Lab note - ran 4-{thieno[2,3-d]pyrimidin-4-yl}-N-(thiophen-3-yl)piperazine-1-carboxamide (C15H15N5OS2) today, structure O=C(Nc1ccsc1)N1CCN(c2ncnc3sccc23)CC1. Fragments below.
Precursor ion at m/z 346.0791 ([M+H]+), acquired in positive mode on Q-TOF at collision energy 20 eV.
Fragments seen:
(126.0013,35) (C5H4NOS+) | (178.0439,73) (C8H8N3S+) | (221.0861,999) (C10H13N4S+) | (247.0652,356) (C11H11N4OS+) | (346.0798,603) (C15H16N5OS2+)
